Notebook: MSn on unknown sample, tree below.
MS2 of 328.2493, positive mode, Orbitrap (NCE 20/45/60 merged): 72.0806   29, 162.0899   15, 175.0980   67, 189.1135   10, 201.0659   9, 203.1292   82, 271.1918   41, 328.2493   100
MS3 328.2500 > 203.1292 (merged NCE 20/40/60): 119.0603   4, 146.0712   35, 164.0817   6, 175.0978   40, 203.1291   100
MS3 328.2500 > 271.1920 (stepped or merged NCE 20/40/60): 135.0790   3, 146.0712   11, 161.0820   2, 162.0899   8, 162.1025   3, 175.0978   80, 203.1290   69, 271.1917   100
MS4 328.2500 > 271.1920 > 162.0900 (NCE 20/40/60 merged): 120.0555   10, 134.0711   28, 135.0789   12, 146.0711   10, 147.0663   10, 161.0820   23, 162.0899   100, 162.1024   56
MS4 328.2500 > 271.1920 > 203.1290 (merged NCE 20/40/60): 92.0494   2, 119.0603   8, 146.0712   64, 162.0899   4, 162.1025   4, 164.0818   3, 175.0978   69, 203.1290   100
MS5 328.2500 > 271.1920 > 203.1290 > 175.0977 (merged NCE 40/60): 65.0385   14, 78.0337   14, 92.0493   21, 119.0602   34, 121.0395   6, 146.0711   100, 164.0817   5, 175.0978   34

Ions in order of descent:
C19H30N5+ -(C8H15N)-> C11H15N4+
C19H30N5+ -(C3H7N)-> C16H23N4+ -(C8H13)-> C8H10N4+
C19H30N5+ -(C3H7N)-> C16H23N4+ -(C5H8)-> C11H15N4+ -(C2H4)-> C9H11N4+
Adduct	[M+H]+
Formula	C19H29N5
Name	1-{7-cyclopentyl-5,6-dimethyl-7H-pyrrolo[2,3-d]pyrimidin-4-yl}-4-methyl-1,4-diazepane
Smiles	Cc1c(C)n(C2CCCC2)c2ncnc(N3CCCN(C)CC3)c12
